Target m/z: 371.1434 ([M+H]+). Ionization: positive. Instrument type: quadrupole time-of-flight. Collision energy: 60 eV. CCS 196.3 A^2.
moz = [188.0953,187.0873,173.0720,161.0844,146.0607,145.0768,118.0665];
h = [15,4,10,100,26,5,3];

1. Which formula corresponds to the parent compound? C20H22N2O3S
2. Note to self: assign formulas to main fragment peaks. 188.0953 C11H12N2O+; 187.0873 C11H11N2O+; 173.0720 C10H9N2O+; 146.0607 C9H8NO+; 145.0768 C9H9N2+
3. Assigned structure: CCc1cc(=O)c2cc(NS(=O)(=O)c3cccc(C(C)C)c3)ccc2[nH]1
